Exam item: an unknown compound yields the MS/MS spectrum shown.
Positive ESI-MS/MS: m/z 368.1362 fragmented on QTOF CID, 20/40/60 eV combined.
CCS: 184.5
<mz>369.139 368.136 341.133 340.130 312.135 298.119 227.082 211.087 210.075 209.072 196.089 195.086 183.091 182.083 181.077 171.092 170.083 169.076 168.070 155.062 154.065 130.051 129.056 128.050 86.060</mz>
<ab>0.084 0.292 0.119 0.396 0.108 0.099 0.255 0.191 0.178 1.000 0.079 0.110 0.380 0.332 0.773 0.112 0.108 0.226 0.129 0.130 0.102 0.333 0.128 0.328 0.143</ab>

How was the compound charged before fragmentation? [M+H]+. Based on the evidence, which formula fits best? C18H17N5O4. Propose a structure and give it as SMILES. Cc1c(C(=O)N2CCOC(C(=O)O)C2)nnn1-c1cccc2cccnc12.
